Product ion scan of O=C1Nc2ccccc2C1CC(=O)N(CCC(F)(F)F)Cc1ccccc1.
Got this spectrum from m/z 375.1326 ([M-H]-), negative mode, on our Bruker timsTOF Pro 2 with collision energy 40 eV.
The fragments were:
146.061 100 C9H8NO-
144.045 87 C9H6NO-
116.050 30 C8H6N-
118.066 29 C8H8N-
128.050 24 C9H6N-
172.040 13 C10H6NO2-
202.068 7 C12H9FNO-
132.044 4 C8H6NO-
279.114 4 C17H15N2O2-
131.037 3 C8H5NO-
182.061 2 C12H8NO-
284.078 2 C13H11F3N2O2-
CCS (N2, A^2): 190.5
